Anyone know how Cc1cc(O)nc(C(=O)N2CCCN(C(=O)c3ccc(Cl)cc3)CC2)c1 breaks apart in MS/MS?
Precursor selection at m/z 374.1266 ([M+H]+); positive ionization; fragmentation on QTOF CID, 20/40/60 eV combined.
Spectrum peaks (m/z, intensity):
75.0237 / 3 <C6H3+>, 108.0454 / 10 <C6H6NO+>, 111.0002 / 34 <C6H4Cl+>, 136.0399 / 3 <C7H6NO2+>, 138.9954 / 100 <C7H4ClO+>, 374.1273 / 66 <C19H21ClN3O3+>
Ion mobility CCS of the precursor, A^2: 187.0
